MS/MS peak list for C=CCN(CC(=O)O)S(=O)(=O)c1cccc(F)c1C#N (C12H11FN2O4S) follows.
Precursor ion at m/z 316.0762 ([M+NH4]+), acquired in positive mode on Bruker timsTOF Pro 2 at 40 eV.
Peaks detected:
S >30% at m/z 120.025, 148.031, 183.987, 213.013, 253.045.
M 5-30% at m/z 70.066, 100.018, 148.056, 161.064, 189.082, 201.996, 236.017.
